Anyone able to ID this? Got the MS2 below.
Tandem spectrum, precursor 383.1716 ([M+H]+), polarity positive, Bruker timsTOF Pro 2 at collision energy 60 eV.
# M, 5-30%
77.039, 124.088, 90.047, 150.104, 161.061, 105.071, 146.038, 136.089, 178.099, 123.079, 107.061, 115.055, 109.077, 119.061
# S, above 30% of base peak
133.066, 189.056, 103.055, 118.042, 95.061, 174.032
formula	C20H22N4O4
smiles	COc1cccc2c(C)c(C(=O)NC3CCC(=O)NC3c3cnn(C)c3)oc12
